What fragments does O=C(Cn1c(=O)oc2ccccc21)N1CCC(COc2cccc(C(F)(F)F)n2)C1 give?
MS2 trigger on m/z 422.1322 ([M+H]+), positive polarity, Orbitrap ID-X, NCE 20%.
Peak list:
strong (>30%): 422.1320 259.1077 84.0806 148.0391
medium (5-30%): 176.0342 67.0540 247.1053 205.0608 193.0607
weak (<5%): 229.0949 164.0317
